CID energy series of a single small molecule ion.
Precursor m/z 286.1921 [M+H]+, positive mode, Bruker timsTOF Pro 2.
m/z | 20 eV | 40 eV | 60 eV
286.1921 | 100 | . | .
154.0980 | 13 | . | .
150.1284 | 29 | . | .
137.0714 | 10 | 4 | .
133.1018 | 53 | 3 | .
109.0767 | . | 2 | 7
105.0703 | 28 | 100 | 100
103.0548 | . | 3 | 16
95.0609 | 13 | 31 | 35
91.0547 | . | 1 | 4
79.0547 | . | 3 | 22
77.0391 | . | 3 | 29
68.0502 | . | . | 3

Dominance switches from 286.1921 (C17H24N3O+) to 105.0703 (C8H9+) across the collision energy range.
Which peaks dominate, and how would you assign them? 154.0980 C7H12N3O+, 150.1284 C10H16N+, 133.1018 C10H13+, 105.0703 C8H9+, 103.0548 C8H7+, 95.0609 C5H7N2+, 79.0547 C6H7+, 77.0391 C6H5+. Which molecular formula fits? C17H23N3O. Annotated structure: Cc1ccccc1CC(C)NC(=O)CCc1cnn(C)c1. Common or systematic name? 3-(1-methyl-1H-pyrazol-4-yl)-N-[1-(2-methylphenyl)propan-2-yl]propanamide.
